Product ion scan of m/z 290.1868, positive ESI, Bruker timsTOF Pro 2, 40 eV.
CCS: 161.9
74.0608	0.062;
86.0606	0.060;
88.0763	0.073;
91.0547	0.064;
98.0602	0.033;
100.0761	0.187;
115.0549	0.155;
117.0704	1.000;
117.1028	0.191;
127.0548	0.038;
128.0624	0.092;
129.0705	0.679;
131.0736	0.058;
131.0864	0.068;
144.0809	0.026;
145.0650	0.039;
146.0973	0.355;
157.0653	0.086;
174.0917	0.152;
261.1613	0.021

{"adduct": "[M+H]+", "formula": "C16H23N3O2", "fragments": "146.0973 C10H12N+; 129.0705 C10H9+; 117.0704 C9H9+", "smiles": "NCC1CN(C(=O)Cc2cccc3c2CCNC3)CCO1"}
